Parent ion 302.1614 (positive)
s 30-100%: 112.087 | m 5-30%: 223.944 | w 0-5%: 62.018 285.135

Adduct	[M+H]+
Formula	C15H19N5O2
Precursor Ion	C15H20N5O2+
Smiles	Cc1cn(C)nc1NC(=O)NCCc1cccc(C(N)=O)c1
Instrument	Orbitrap ID-X
Collision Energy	NCE 20
